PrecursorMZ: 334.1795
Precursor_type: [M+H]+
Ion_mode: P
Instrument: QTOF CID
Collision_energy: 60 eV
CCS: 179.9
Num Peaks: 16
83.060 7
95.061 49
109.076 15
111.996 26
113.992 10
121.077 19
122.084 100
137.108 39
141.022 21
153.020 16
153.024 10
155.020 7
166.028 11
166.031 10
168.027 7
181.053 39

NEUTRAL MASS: 333.1720
FRAGMENTS: 137.108 C8H13N2+, 122.084 C7H10N2+, 95.061 C5H7N2+
FORMULA: C17H24ClN5
RDBE: 8
GROUPS: secondary amine; aniline nitrogen; pyridine; pyrrolidine; pyrazole; aryl chloride
SMILES: CC(C)(C)c1n[nH]cc1CNC1CCN(c2ncccc2Cl)C1
